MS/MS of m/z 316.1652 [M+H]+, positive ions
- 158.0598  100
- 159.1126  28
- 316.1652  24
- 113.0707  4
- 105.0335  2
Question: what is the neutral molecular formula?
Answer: C17H21N3O3
Question: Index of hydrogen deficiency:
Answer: 9
Question: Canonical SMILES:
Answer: C1CN(Cc2cnoc2-c2ccccc2)CCN1C(=O)OCC
Question: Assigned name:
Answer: ETHYL 4-[(5-PHENYL-1,2-OXAZOL-4-YL)METHYL]PIPERAZINE-1-CARBOXYLATE
Question: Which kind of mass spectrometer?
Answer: Orbitrap ID-X
Question: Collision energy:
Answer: NCE 15
